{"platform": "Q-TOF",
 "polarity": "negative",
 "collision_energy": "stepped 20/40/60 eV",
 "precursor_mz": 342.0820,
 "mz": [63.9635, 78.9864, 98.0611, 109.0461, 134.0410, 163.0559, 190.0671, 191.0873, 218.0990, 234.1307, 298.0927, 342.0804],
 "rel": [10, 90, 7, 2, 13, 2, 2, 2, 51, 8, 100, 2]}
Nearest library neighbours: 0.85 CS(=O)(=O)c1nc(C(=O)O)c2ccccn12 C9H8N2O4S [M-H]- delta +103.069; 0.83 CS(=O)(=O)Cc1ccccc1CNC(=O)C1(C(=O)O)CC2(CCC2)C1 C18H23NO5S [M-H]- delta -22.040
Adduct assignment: [M-H]-
Determine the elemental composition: C15H18FNO5S
What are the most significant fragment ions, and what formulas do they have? 298.0927 C14H17FNO3S-, 218.0990 C13H13FNO-, 134.0410 C8H5FN-, 98.0611 C5H8NO-, 78.9864 CH3O2S-, 63.9635 O2S-
Which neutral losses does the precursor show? CO2 (carbon dioxide) to 298.0927
Connectivity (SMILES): CS(=O)(=O)Cc1ccc(F)cc1CNC(=O)C1(C(=O)O)CCC1
